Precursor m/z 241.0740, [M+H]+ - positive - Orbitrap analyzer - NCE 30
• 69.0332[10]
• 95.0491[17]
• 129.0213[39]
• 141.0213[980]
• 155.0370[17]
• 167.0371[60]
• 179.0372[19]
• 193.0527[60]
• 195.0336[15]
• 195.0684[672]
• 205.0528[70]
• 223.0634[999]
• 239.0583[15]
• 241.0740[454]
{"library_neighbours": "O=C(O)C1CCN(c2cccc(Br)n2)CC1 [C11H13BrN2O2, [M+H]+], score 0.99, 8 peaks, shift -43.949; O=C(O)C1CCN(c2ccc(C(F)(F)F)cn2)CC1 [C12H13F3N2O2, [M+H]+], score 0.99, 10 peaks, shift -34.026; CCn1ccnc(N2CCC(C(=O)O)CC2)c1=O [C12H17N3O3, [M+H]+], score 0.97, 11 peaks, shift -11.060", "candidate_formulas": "C8H16O6S (-0.1 ppm), C11H13ClN2O2 (+0.7 ppm), C9H9FN4O3 (+3.6 ppm); 9 CHNOPSFCl formulas within 5 ppm", "formula": "C11H13ClN2O2", "smiles": "O=C(O)C1CCN(c2ccc(Cl)cn2)CC1"}
